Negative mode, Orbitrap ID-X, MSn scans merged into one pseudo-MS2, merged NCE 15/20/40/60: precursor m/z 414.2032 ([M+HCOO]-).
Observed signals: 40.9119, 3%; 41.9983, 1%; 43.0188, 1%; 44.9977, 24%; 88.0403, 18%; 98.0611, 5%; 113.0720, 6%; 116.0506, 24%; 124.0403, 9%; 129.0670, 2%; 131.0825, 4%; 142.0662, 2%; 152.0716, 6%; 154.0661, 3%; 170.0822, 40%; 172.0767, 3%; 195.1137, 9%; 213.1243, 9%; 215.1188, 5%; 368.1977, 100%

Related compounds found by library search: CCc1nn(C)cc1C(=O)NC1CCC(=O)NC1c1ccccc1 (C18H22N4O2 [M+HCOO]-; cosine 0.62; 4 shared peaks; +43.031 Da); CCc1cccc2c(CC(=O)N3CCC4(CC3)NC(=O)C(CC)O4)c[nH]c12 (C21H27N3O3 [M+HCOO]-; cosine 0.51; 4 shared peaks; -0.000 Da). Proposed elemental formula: C21H27N3O3. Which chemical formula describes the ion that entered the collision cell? C22H28N3O5-. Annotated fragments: 368.1977 C21H26N3O3-, 195.1137 C10H15N2O2-, 170.0822 C8H12NO3-, 116.0506 C8H6N-, 88.0403 C3H6NO2-. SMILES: CC(NC(=O)C1CCC1)C(=O)N1CCOCC1Cc1c[nH]c2ccccc12.
